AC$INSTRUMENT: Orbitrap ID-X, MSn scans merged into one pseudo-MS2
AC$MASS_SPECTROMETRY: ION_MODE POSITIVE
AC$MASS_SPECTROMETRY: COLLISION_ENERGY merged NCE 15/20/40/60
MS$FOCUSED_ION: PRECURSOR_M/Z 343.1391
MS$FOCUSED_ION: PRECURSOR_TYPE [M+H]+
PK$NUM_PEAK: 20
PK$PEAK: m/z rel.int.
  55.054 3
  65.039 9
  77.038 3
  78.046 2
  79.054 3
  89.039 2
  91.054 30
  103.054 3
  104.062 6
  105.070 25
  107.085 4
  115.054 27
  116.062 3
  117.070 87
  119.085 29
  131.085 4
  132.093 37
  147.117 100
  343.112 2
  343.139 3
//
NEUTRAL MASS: 342.1314
FORMULA: C18H19FN4S
SMILES: CC(C)(C)c1ccc(CSc2nnnn2-c2ccccc2F)cc1
